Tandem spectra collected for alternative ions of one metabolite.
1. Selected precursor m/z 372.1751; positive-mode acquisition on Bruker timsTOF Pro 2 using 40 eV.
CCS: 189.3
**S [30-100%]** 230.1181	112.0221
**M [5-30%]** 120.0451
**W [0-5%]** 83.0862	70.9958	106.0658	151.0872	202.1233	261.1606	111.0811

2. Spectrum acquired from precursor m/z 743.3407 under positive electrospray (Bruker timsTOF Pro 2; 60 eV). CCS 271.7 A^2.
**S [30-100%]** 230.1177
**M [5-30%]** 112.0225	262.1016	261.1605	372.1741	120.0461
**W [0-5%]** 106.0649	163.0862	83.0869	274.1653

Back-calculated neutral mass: 371.1678 from 372.1751 as [M+H]+, 371.1667 from 743.3407 as [2M+H]+.
Which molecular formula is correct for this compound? C20H25N3O2S
Q: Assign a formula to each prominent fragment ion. from the [M+H]+ precursor, 230.1181 C14H16NO2+, 120.0451 C7H6NO+, 112.0221 C5H6NS+, 106.0658 C7H8N+, 83.0862 C6H11+
SMILES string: Cc1ncc(CN(C)C(=O)c2cccc(NC(=O)C3CCCCC3)c2)s1
